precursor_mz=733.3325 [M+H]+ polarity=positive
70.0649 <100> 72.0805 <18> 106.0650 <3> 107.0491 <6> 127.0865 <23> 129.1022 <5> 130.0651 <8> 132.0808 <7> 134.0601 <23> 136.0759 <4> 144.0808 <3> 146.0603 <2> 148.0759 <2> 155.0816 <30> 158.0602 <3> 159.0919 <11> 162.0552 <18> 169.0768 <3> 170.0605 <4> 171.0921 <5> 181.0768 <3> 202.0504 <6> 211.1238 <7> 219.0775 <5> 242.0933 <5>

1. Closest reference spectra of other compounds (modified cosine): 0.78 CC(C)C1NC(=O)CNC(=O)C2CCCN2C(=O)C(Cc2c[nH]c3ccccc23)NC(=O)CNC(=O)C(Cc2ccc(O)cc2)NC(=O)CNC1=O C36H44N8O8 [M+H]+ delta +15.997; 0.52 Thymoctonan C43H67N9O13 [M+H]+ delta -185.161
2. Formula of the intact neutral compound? C36H44N8O9
3. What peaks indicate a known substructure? 159.0919 = tryptophan immonium; 136.0759 = tyrosine immonium; 130.0651 = indolylmethyl (quinolinium); 72.0805 = valine immonium
4. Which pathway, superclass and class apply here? Amino acids and Peptides > Oligopeptides > Cyclic peptides
5. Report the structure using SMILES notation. CC(C)C1NC(=O)CNC(=O)C2CCCN2C(=O)C(Cc2c[nH]c3ccccc23)NC(=O)CNC(=O)C(C(O)c2ccc(O)cc2)NC(=O)CNC1=O
6. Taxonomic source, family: Trichocomaceae
7. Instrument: Orbitrap ID-X
8. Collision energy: NCE 60%
